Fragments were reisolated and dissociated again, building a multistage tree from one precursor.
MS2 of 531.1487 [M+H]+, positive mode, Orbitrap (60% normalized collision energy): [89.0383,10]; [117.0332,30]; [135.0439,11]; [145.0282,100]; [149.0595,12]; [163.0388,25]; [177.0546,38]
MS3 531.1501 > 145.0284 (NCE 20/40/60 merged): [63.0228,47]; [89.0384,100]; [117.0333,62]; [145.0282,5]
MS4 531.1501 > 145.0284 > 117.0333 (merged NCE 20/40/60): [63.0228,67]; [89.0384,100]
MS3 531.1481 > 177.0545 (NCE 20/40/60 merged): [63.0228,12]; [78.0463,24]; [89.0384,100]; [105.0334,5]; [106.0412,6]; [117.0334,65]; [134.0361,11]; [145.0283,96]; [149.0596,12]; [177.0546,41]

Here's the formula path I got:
C26H27O12+ -(C17H22O10)-> C9H5O2+ -(CO)-> C8H5O+
C26H27O12+ -(C16H18O9)-> C10H9O3+
Formula	C26H26O12
Np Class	Shikimates and Phenylpropanoids; Phenylpropanoids (C6-C3); Cinnamic acids and derivatives
Smiles	COc1cc(C=CC(=O)OC2CC(O)(C(=O)O)CC(O)C2OC(=O)C=Cc2ccc(O)c(O)c2)ccc1O
Name	4-Caffeoyl-5-feruloylquinic acid
Main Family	Rubiaceae
